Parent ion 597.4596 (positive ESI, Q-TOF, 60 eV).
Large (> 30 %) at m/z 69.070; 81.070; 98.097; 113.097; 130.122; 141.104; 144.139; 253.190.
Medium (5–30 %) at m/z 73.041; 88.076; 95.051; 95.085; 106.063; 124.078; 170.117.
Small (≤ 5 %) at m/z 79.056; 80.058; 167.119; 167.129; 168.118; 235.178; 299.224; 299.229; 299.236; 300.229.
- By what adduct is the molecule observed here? [2M+H]+
- Assigned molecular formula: C16H30N2O3
- Proposed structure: CCOC1CC(CCNC(=O)NC2CC(C)OC(C)C2)C1
